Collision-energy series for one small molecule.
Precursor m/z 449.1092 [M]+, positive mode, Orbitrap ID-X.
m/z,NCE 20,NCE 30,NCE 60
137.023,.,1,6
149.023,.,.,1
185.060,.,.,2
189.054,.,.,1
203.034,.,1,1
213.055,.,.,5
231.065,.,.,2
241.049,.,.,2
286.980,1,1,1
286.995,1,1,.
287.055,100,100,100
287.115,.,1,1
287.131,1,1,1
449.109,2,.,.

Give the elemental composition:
C21H21O11+
Origin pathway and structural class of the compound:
Shikimates and Phenylpropanoids; Flavonoids; Anthocyanidins
Tentative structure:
OCC1OC(Oc2cc3c(O)cc(O)cc3[o+]c2-c2ccc(O)c(O)c2)C(O)C(O)C1O
Where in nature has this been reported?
Vitis vinifera, Vaccinium myrtillus, Allium cepa and others
